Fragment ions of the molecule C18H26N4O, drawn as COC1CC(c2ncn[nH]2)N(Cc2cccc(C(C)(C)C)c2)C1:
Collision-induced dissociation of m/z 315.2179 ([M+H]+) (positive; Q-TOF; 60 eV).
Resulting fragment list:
147.1179:100 117.0711:72 132.0944:48 105.0710:31 91.0556:31 119.0867:30 104.0632:27 131.0868:12 115.0553:11 135.0676:9 103.0553:7 77.0404:5 108.0566:4 107.0866:4 79.0558:4 78.0474:3
Collision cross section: 179.7
